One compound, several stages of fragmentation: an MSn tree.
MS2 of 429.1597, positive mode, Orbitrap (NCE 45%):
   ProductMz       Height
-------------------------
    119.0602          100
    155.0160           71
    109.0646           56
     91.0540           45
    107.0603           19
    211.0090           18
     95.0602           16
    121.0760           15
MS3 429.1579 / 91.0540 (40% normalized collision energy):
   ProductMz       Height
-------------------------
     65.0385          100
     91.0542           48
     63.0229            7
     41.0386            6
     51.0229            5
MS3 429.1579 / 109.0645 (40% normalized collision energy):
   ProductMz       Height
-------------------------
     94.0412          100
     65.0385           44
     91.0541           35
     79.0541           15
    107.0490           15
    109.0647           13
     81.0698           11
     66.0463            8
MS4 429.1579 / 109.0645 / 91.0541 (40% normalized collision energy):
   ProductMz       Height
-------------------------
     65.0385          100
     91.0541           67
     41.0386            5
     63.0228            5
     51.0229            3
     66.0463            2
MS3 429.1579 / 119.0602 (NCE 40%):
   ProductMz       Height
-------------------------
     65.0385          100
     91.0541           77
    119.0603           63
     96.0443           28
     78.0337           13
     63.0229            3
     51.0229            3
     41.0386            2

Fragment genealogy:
C21H25N4O4S+, minus C14H18N4O4S gives C7H7+
C21H25N4O4S+, minus C14H16N4O3S gives C7H9O+, minus H2O gives C7H7+
C21H25N4O4S+, minus C14H18N2O4S gives C7H7N2+
{"adduct": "[M+H]+", "formula": "C21H24N4O4S", "smiles": "C1CN(c2ccccn2)CCN1C(=O)C1CCC(=O)N1S(=O)(=O)c1ccc(C)cc1", "name": "1-(4-METHYLBENZENESULFONYL)-5-[4-(PYRIDIN-2-YL)PIPERAZINE-1-CARBONYL]PYRROLIDIN-2-ONE"}
